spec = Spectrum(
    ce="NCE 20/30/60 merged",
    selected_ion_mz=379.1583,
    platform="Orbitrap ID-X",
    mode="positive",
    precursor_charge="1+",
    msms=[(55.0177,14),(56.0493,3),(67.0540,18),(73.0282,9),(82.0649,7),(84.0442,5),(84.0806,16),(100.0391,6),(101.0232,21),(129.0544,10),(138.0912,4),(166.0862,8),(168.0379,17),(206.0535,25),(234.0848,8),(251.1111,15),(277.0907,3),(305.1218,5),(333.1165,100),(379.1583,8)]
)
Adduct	[M+H]+
Neutral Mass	378.1515
Diagnostic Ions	84.0806 = tetrahydropyridinium (piperidine type)
Formula	C15H21F3N4O4
Groups	ester, amide, piperidine, trifluoromethyl
Smiles	CCOC(=O)CCC(=O)N1CCC(n2nc(C(F)(F)F)n(C)c2=O)CC1
